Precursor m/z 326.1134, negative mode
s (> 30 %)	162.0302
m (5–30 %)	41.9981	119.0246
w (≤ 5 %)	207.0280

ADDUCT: [M-H]-
FORMULA: C17H17N3O4
FRAGMENTS: 162.0302 C7H4N3O2-, 41.9981 CNO-
GROUPS: methoxy; benzene ring; pyridine; pyrimidine
SMILES: COc1ccc(CCn2c(=O)[nH]c3cccnc3c2=O)cc1OC
INSTRUMENT: Orbitrap ID-X
COLLISION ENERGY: 60% (normalized)
